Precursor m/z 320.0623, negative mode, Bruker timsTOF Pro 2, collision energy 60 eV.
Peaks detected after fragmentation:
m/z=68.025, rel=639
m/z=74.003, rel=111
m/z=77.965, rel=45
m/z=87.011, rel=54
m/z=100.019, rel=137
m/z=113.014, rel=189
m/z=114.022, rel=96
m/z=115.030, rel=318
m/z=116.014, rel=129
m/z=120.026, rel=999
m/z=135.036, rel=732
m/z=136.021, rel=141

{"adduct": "[M-H]-", "precursor_ion": "C13H11FN5O2S-", "formula": "C13H12FN5O2S", "smiles": "c12ncnn1CCCC2NS(=O)(=O)c1cccc(F)c1C#N"}
